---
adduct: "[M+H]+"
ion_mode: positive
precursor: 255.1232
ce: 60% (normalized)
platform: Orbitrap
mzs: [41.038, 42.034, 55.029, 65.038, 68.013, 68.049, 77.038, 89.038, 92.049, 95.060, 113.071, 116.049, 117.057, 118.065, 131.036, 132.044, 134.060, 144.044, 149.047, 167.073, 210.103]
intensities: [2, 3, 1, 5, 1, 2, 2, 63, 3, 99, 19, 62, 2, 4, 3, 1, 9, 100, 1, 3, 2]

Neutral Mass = 254.1168
Candidate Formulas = C14H22S2 (-1.5 ppm), C10H19FO6 (-2.5 ppm), C11H20F2O2S (+2.8 ppm), C14H14N4O (-3.3 ppm), C6H16ClFN8 (-4.4 ppm); 8 CHNOPSFCl formulas within 5 ppm
Formula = C14H14N4O
Precursor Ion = C14H15N4O+
Diagnostic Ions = 77.038 = phenyl
Smiles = Cc1cc(CNC(=O)c2cc3ccccc3[nH]2)n[nH]1
